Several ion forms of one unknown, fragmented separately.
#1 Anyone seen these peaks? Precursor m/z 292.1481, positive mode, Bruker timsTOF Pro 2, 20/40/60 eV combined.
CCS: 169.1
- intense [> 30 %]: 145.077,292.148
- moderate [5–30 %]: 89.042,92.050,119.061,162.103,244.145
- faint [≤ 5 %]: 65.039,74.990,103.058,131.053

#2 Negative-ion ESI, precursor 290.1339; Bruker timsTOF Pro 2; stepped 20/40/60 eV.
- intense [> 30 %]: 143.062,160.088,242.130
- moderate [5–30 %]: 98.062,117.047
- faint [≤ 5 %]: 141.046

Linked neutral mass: 291.1408 from 292.1481 as [M+H]+; 291.1412 from 290.1339 as [M-H]-
Q: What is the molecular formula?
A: C15H21N3OS
Q: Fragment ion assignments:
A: from the [M-H]- precursor, 242.130 C14H16N3O-; 160.088 C9H10N3-; 143.062 C9H7N2-; 117.047 C7H5N2-; 98.062 C5H8NO-
Q: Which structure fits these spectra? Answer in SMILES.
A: CCC(CC(=O)NC(C)c1nc2ccccc2[nH]1)SC
Q: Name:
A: N-[(1S)-1-(1H-1,3-benzodiazol-2-yl)ethyl]-3-(methylsulfanyl)pentanamide
